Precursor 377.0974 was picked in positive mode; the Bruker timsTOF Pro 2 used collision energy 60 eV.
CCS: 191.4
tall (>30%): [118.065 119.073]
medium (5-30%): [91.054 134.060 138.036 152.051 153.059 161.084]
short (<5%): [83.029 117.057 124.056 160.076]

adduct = [M+H]+
formula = C18H17FN2O4S
smiles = CC(=O)N1CCc2cc(S(=O)(=O)N3CCOc4cccc(F)c43)ccc21
